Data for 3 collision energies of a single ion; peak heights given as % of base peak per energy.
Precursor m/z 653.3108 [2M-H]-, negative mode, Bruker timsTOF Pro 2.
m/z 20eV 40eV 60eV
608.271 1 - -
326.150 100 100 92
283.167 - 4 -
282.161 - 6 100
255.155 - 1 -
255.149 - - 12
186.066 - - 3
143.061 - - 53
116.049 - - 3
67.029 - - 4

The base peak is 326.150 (C18H20N3O3-) when the collision energy is low and 282.161 (C17H20N3O-) when it is high.
1. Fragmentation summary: 326.150 C18H20N3O3-, 282.161 C17H20N3O-, 143.061 C9H7N2-
2. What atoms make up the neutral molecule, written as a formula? C18H21N3O3
3. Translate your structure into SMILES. O=C(O)CCC1CCCCN1C(=O)c1cccc(-n2cccn2)c1
